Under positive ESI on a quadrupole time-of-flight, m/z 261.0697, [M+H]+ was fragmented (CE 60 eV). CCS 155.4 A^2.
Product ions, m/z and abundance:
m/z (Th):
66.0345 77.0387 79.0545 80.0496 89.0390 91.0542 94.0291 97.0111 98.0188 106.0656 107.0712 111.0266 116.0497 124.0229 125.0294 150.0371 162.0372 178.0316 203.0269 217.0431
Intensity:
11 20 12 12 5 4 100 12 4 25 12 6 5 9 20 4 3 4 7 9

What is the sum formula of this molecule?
C13H12N2O2S
Which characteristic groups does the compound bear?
furan, thiophene, pyrimidine
Annotation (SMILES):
CCc1c(C)sc2nc(-c3ccoc3)[nH]c(=O)c12
